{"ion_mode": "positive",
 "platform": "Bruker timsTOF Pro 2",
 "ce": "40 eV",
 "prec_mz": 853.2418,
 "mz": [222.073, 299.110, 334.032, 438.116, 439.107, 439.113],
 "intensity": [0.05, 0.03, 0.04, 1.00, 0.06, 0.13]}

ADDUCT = [2M+Na]+
FORMULA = C20H16F3N5O2
PRECURSOR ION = C40H32F6N10NaO4+
